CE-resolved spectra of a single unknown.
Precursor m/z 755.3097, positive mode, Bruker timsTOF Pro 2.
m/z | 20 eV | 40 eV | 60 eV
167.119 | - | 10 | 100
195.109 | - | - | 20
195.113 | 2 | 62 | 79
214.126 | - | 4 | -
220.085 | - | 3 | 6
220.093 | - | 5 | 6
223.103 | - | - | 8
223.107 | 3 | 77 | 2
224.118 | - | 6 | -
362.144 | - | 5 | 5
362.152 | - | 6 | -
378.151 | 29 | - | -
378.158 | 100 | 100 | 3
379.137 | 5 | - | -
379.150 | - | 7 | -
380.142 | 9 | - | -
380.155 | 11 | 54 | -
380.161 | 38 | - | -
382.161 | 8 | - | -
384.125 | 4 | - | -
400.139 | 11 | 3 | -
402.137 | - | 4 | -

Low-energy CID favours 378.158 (C19H25ClN3O3+), whereas high-energy CID favours 167.119 (C9H15N2O+).
- Fragmented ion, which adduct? [2M+H]+
- Anyone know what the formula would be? C19H24ClN3O3
- In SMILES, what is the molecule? Cc1cc(C)c(NC(=O)CN2C(=O)NC3(CCC(C)CC3)C2=O)c(Cl)c1
